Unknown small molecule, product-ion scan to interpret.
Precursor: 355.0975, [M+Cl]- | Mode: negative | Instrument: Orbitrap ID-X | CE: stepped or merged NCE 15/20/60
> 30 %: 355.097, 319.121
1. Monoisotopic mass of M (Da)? 320.1292
2. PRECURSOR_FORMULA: C17H21Cl2N2O2-
3. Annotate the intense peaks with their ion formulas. 319.121 C17H20ClN2O2-
4. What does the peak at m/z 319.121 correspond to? C17H20ClN2O2-
5. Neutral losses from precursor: ClH (hydrogen chloride) to 319.121
6. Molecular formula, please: C17H21ClN2O2
7. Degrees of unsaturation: 8
8. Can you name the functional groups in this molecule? amide, benzene ring, aryl chloride
9. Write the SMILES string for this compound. O=C(NC1CCCCC1)c1cc(NC(=O)C2CC2)ccc1Cl
